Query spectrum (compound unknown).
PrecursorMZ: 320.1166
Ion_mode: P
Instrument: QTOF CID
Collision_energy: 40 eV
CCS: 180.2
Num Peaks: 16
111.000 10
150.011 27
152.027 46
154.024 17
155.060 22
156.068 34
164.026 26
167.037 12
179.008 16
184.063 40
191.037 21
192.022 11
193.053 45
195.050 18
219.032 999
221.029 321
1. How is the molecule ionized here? [M+H]+
2. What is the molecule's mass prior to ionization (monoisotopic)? 319.1088
3. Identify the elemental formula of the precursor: C16H19ClN3O2+
4. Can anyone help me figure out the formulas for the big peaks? 219.032 C11H8ClN2O+; 193.053 C10H10ClN2+; 156.068 C10H8N2+
5. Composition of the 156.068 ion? C10H8N2+
6. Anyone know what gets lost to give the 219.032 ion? C5H11NO
7. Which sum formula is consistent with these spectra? C16H18ClN3O2
8. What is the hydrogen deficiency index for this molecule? 9
9. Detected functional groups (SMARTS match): amide, benzene ring, pyrazole, aryl chloride
10. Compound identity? 1-(3-chlorophenyl)-5-methyl-N-[(oxolan-3-yl)methyl]-1H-pyrazole-4-carboxamide
11. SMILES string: Cc1c(C(=O)NCC2CCOC2)cnn1-c1cccc(Cl)c1
